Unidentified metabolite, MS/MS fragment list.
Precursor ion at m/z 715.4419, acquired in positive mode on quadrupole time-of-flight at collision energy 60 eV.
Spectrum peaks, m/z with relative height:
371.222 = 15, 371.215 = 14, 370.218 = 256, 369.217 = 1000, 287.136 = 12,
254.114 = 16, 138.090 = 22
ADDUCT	[2M+Na]+
FORMULA	C20H30N2O3
SMILES	CN(C(=O)NCc1cccc(OC2CCCCC2)c1)C1CCOCC1
